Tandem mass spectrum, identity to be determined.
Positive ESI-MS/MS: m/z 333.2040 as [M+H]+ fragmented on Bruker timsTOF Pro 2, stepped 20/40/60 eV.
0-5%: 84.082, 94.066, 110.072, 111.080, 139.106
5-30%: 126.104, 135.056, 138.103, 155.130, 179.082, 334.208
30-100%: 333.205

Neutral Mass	332.1961
Precursor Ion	C16H25N6O2+
Fragments	155.130 C7H15N4+, 138.103 C7H12N3+, 135.056 C7H7N2O+
Formula	C16H24N6O2
Rdbe	8
Groups	amide; pyrazole
Smiles	CC1Cc2c(C(=O)NCc3nnc(C(C)C)n3C)n[nH]c2C(C)O1
